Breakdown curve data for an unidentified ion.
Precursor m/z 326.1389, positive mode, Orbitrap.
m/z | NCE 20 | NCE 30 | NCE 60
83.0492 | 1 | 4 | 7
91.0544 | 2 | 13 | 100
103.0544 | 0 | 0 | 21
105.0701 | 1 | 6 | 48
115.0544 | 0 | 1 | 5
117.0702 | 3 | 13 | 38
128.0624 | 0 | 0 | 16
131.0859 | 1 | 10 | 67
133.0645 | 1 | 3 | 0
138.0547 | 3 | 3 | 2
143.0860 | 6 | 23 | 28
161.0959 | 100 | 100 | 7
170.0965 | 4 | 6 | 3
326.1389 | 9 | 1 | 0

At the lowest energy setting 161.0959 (C11H13O+) is the base peak; at the highest, 91.0544 (C7H7+) is.
1. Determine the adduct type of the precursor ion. [M+H]+
2. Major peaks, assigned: 161.0959 C11H13O+, 143.0860 C11H11+, 131.0859 C10H11+, 128.0624 C10H8+, 117.0702 C9H9+, 105.0701 C8H9+, 103.0544 C8H7+, 91.0544 C7H7+
3. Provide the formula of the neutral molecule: C19H19NO4
4. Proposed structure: O=C(Nc1ccc2c(c1)OCO2)C1(c2ccccc2)CCOCC1
